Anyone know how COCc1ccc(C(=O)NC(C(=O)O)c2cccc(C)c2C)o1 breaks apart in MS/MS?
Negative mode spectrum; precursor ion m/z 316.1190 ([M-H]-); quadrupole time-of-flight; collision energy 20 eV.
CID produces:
111.044 (258, C6H7O2-), 132.081 (122, C9H10N-), 272.128 (999, C16H18NO3-)
